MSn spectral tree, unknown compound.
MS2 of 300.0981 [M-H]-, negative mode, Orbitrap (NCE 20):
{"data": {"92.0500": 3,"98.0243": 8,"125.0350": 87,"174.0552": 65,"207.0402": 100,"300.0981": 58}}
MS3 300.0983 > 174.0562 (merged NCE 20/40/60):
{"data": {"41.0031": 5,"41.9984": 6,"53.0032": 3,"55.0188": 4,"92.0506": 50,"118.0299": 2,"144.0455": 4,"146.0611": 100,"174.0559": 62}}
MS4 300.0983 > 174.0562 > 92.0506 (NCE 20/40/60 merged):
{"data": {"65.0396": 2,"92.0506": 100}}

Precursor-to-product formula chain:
C15H14N3O4- -(C5H6N2O2)-> C10H8NO2- -(C4H2O2)-> C6H6N-
{"formula": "C15H15N3O4", "smiles": "O=C(CCC(=O)Nc1ccccc1)NNC(=O)c1ccco1"}
